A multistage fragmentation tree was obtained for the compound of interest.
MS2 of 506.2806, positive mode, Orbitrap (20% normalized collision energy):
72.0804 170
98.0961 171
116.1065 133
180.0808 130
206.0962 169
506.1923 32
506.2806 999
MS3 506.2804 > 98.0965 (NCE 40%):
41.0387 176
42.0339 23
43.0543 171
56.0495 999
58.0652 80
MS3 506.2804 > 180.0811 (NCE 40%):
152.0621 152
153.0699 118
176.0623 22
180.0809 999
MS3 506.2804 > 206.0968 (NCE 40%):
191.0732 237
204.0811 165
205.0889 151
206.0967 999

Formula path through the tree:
C33H36N3O2+ -(C27H24N2O2)-> C6H12N+
C33H36N3O2+ -(C20H26N2O2)-> C13H10N+
C33H36N3O2+ -(C18H24N2O2)-> C15H12N+
{"adduct": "[M+H]+", "formula": "C33H35N3O2", "smiles": "c1ccc2c(c1)c1ccccc1n2CC(Cn1c2ccccc2c2ccccc21)OCC(O)CNC(C)C"}
